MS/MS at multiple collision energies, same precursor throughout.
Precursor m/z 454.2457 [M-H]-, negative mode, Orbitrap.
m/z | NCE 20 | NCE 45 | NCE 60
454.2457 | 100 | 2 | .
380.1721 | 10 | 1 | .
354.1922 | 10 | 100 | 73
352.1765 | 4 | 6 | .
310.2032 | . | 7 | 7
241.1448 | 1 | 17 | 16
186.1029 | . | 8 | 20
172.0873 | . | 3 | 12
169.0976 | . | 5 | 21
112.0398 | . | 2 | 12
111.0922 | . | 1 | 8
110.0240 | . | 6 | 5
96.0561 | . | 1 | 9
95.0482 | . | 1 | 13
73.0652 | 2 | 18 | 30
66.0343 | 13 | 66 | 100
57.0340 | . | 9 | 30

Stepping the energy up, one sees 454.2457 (C24H32N5O4-) lose its lead to 66.0343 (C4H4N-).
fragments: 354.1922 C19H24N5O2-; 186.1029 C11H12N3-; 172.0873 C10H10N3-; 169.0976 C8H13N2O2-; 112.0398 C5H6NO2-; 95.0482 C4H5N3-; 73.0652 C4H9O-; 66.0343 C4H4N-
formula: C24H33N5O4
smiles: C1C(N2CCN(c3cc(C)nn3-c3ccccc3)CC2)CN(C(=O)OC(C)(C)C)C1C(=O)O
